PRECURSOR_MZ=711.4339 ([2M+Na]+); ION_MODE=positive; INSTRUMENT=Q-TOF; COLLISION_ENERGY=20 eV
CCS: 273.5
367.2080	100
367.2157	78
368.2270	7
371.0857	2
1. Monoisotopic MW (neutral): 344.2212
2. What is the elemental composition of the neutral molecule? C19H28N4O2
3. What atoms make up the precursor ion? C38H56N8NaO4+
